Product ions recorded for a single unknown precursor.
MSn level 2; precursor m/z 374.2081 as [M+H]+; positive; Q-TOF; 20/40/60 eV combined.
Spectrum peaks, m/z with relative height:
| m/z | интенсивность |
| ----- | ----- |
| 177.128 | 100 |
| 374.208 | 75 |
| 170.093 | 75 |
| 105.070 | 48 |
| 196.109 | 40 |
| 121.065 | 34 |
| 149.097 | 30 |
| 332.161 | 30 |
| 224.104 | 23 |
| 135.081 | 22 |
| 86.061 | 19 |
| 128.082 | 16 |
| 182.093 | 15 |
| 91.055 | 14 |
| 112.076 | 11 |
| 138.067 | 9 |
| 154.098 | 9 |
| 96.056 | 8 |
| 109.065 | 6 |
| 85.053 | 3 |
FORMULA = C20H27N3O4
SMILES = Cc1ccc(C(C)C)c(OC(C)C(=O)N2CCOC(c3noc(C)n3)C2)c1
